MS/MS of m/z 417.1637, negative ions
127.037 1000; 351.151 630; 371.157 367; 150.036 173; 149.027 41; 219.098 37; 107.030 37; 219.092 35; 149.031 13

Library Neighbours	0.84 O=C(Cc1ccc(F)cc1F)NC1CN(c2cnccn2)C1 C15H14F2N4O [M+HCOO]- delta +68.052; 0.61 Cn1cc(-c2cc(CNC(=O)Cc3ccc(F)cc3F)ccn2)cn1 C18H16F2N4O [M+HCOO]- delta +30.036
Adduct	[M+HCOO]-
Neutral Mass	372.1649
Formula	C21H22F2N2O2
Fragments	371.157 C21H21F2N2O2-; 351.151 C21H20FN2O2-; 150.036 C8H5FNO-; 127.037 C7H5F2-; 107.030 C7H4F-
Neutral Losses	CH2O2 (formic acid from the adduct) to 371.157
Smiles	O=C(Cc1cccc(F)c1F)NC1CCN(C(=O)CCc2ccccc2)C1
Name	2-(2,3-difluorophenyl)-N-[1-(3-phenylpropanoyl)pyrrolidin-3-yl]acetamide
Instrument	Bruker timsTOF Pro 2
Collision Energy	20/40/60 eV combined
Ccs	200.7
